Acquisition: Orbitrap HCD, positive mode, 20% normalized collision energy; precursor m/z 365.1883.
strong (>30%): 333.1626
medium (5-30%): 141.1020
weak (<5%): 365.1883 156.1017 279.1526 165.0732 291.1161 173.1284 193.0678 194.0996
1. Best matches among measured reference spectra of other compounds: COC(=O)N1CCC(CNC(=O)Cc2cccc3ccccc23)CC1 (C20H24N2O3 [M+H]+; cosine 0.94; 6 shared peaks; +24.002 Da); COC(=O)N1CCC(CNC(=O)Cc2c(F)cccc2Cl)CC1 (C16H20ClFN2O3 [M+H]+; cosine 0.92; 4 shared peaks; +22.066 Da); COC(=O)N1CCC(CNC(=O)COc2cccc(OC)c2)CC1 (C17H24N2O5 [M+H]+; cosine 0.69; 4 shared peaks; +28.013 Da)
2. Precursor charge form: [M+H]+
3. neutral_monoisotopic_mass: 364.1821
4. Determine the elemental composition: C19H28N2O3S
5. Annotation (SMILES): S(c1ccc(CC(=O)NCC2CCN(C(=O)OC)CC2)cc1)C(C)C
